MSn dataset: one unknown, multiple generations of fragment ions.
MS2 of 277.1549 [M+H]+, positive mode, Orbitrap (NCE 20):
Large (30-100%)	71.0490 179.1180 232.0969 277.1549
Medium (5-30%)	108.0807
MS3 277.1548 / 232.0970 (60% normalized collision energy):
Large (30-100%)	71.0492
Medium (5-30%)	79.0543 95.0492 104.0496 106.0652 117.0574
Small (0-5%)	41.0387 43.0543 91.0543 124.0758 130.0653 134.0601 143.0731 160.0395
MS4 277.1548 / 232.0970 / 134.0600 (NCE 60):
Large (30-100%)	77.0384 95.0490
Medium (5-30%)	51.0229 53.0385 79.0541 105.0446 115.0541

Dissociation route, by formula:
C15H21N2O3+, minus C2H7N gives C13H14NO3+, minus C5H6O2 gives C8H8NO+
Q: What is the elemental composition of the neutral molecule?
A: C15H20N2O3
Q: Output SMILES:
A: C(C)NC(=O)c1ccc(C)c(NC(=O)C2CCCO2)c1
Q: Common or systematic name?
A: (2R)-N-[5-(ethylcarbamoyl)-2-methylphenyl]oxolane-2-carboxamide
